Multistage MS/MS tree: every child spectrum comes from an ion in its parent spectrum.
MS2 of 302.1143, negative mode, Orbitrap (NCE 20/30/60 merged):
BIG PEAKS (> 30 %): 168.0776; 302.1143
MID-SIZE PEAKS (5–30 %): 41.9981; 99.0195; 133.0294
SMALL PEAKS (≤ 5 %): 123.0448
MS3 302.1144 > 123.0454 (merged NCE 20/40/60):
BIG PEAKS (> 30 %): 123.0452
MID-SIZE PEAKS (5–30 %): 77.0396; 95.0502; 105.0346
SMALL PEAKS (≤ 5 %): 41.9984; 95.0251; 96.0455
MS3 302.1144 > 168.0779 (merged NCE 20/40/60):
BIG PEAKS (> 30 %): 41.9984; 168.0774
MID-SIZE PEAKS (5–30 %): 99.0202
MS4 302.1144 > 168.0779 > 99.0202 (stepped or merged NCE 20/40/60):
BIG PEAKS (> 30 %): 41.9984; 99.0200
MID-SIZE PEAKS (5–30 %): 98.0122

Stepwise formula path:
C15H16N3O4- -(C8H9N3O2)-> C7H7O2-
C15H16N3O4- -(C8H6O2)-> C7H10N3O2- -(C4H7N)-> C3H3N2O2-
Ionized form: [M-H]-. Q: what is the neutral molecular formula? C15H17N3O4. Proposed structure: O=C1NC(=O)C2(CCCN(C(=O)Cc3ccc(O)cc3)C2)N1.
